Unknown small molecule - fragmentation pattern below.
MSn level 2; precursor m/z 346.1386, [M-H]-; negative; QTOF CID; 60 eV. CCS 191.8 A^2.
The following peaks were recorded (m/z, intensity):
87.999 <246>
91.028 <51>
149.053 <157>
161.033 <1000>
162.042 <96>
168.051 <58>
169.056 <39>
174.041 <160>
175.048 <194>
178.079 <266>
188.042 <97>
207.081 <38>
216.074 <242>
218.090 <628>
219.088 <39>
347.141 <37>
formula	C15H20F3N3O3
name	(oxolan-2-yl)methyl 4-[5-(trifluoromethyl)-1H-imidazol-2-yl]piperidine-1-carboxylate
smiles	O=C(OCC1CCCO1)N1CCC(c2ncc(C(F)(F)F)[nH]2)CC1
